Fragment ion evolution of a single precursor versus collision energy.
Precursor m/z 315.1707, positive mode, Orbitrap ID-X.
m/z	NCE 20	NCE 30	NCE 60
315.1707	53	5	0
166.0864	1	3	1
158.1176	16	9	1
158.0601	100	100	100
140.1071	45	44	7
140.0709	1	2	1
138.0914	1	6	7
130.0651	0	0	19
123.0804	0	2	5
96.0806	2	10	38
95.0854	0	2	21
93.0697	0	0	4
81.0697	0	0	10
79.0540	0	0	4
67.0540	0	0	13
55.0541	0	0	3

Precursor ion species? [M+H]+. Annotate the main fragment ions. 158.1176 C8H16NO2+, 158.0601 C10H8NO+, 140.1071 C8H14NO+, 130.0651 C9H8N+, 96.0806 C6H10N+, 95.0854 C7H11+, 67.0540 C5H7+. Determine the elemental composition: C18H22N2O3. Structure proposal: Cc1[nH]c2ccccc2c1C(=O)N1CCCC(CCC(=O)O)C1.
